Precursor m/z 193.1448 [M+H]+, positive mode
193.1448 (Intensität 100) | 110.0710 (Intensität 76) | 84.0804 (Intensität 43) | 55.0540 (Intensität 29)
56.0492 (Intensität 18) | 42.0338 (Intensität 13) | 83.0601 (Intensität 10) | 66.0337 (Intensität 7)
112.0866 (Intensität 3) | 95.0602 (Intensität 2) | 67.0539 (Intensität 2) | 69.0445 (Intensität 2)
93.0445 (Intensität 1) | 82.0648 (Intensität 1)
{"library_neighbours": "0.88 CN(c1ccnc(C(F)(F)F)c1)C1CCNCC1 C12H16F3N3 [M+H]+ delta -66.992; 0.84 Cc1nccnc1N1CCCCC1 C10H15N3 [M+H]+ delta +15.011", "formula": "C10H16N4", "fragments": "110.0710 C5H8N3+, 84.0804 C5H10N+, 83.0601 C4H7N2+, 66.0337 C4H4N+, 56.0492 C3H6N+, 55.0540 C4H7+, 42.0338 C2H4N+", "diagnostic_ions": "84.0804 = tetrahydropyridinium (piperidine type)", "smiles": "c1c(C)ncnc1NC1CCNCC1", "instrument": "Orbitrap ID-X, MSn scans merged into one pseudo-MS2", "collision_energy": "merged NCE 20/30/40/60"}
